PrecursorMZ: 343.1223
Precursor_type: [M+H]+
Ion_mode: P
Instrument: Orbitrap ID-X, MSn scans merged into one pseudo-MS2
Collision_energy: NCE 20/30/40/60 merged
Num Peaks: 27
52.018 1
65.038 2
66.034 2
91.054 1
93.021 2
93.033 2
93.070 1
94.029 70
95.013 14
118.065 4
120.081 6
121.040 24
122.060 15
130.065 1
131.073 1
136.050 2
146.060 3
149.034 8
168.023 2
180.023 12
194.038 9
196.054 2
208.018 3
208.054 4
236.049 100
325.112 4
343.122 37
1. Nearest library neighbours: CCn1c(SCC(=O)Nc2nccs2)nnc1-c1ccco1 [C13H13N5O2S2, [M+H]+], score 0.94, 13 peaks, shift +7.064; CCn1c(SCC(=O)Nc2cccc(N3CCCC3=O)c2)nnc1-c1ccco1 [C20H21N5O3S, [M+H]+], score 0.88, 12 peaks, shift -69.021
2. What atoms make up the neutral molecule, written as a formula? C17H18N4O2S
3. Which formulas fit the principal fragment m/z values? 325.112 C17H17N4OS+; 236.049 C10H10N3O2S+; 208.054 C9H10N3OS+; 194.038 C8H8N3OS+; 180.023 C7H6N3OS+; 122.060 C7H8NO+; 120.081 C8H10N+; 118.065 C8H8N+
4. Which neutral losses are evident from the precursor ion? H2O (water) to 325.112
5. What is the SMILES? n1nc(SCC(=O)Nc2ccccc2C)n(CC)c1-c1ccco1
